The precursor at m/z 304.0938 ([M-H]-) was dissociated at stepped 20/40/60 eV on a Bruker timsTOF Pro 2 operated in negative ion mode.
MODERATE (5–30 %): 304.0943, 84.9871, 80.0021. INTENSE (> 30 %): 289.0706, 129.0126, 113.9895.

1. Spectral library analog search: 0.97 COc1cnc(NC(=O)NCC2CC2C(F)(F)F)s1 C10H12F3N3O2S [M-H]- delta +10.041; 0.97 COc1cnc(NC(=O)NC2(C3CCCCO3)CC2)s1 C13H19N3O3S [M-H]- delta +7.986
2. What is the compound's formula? C12H17F2N3O2S
3. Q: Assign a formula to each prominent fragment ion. 289.0706 C11H13F2N3O2S-; 129.0126 C4H5N2OS-; 113.9895 C3H2N2OS-; 84.9871 C2HN2S-
4. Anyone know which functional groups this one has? methoxy, urea, thiazole
5. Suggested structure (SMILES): COc1cnc(NC(=O)NCCC2CCC(F)(F)C2)s1
